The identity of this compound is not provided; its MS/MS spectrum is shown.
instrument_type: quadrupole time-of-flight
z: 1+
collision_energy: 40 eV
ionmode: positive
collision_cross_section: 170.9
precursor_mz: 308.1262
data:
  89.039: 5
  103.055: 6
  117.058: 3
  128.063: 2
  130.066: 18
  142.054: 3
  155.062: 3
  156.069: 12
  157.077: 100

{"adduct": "[M+H]+", "precursor_ion": "C15H14N7O+", "fragments": "157.077 C10H9N2+; 156.069 C10H8N2+; 155.062 C10H7N2+; 89.039 C7H5+", "formula": "C15H13N7O", "rdbe": "13", "groups": "benzene ring; pyrazole", "name": "7-methyl-3-{[3-(1H-pyrazol-1-yl)phenyl]methyl}-3H,4H,7H-pyrazolo[3,4-d][1,2,3]triazin-4-one", "smiles": "Cn1ncc2c(=O)n(Cc3cccc(-n4cccn4)c3)nnc21"}
